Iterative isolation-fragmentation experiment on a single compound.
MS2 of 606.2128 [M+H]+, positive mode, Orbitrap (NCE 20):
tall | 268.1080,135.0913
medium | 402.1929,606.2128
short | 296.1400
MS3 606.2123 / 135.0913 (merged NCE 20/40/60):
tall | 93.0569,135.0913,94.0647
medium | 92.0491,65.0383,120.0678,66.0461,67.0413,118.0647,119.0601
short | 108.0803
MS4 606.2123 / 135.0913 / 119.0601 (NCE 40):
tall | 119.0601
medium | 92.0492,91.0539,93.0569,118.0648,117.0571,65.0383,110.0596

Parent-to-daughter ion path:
C32H28F4N5O3+, minus C24H17F4N3O3 gives C8H11N2+, minus CH4 gives C7H7N2+
Q: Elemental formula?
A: C32H27F4N5O3
Q: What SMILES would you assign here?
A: CCOc1ccc(-n2c(C(C)N(Cc3cccnc3)C(=O)Cc3ccc(F)c(C(F)(F)F)c3)nc3ncccc3c2=O)cc1
